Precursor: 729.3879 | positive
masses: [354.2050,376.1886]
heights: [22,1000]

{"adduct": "[2M+Na]+", "neutral_mass": "353.1991", "formula": "C22H27NO3", "instrument": "Bruker timsTOF Pro 2", "collision_energy": "40 eV", "ccs": "266.5"}
